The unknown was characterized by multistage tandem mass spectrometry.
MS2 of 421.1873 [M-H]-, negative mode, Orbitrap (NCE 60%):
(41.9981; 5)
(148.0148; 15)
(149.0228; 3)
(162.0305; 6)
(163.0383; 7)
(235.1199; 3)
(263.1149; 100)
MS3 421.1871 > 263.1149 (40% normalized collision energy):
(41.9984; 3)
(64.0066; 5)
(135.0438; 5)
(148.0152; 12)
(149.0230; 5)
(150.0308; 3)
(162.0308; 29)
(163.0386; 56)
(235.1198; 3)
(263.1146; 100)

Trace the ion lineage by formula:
C23H25N4O4- -(C11H10O)-> C12H15N4O3-
formula: C23H26N4O4
smiles: COc1ccc2ccccc2c1C1NC(=O)NC2=C1C(=O)N(CCN1CCOCC1)C2
